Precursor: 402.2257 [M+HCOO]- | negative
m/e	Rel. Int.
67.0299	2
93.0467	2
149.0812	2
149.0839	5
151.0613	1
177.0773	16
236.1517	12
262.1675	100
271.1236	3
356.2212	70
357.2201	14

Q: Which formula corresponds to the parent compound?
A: C18H27N7O
Q: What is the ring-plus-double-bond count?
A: 9
Q: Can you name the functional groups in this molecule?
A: alcohol; tertiary amine; pyrrolidine; imidazole; pyrimidine
Q: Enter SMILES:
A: C1(CN(C)C)CC(O)CN1c1cc(NC2CC(c3ncc[nH]3)C2)ncn1
Q: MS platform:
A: Bruker timsTOF Pro 2
Q: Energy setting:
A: 40 eV
Q: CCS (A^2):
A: 204.6
